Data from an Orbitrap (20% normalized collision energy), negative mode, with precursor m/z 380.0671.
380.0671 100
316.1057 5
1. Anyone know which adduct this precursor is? [M-H]-
2. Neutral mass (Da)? 381.0759
3. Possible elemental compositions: C12H23ClF2NO4PS (+0.5 ppm), C12H22Cl2FNO7 (-3.6 ppm), C17H14F3N3O2S (-4.0 ppm); 79 CHNOPSFCl formulas within 5 ppm
4. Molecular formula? C17H14F3N3O2S
5. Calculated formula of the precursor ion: C17H13F3N3O2S-
6. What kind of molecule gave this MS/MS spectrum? Organoheterocyclic compounds > Azoles > Pyrazoles
7. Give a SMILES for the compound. Cc1ccc(-c2cc(C(F)(F)F)nn2-c2ccc(S(N)(=O)=O)cc2)cc1
8. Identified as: celecoxib
